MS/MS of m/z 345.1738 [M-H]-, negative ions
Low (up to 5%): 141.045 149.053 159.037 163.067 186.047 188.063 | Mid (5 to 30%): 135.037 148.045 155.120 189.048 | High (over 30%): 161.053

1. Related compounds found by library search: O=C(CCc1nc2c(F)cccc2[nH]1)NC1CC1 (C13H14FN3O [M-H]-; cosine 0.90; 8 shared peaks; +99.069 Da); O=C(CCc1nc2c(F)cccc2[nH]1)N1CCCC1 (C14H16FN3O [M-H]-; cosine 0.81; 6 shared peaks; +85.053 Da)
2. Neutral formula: C18H23FN4O2
3. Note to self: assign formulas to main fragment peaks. 189.048 C10H6FN2O-, 161.053 C9H6FN2-, 148.045 C8H5FN2-
4. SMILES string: CC(C)(C)C1CC(NC(=O)CCc2nc3c(F)cccc3[nH]2)C(=O)N1
5. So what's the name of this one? rac-N-[(3R,5R)-5-tert-butyl-2-oxopyrrolidin-3-yl]-3-(4-fluoro-1H-1,3-benzodiazol-2-yl)propanamide
6. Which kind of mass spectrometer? Bruker timsTOF Pro 2
7. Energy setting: 60 eV
8. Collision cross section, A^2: 180.0
